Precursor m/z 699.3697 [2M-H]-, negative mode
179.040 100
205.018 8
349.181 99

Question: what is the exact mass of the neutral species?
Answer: 350.1889
Question: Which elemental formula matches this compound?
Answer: C16H26N6OS
Question: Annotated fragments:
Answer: 349.181 C16H25N6OS-, 205.018 C8H5N4OS-, 179.040 C7H7N4S-
Question: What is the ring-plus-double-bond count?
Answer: 7
Question: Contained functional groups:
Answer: tertiary amine, urea, thiophene
Question: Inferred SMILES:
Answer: CC(C)CC(CN(C)C)NC(=O)NCc1nc(-c2cccs2)n[nH]1
Question: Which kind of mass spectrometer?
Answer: Bruker timsTOF Pro 2
Question: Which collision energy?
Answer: 40 eV
Question: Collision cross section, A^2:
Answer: 264.8
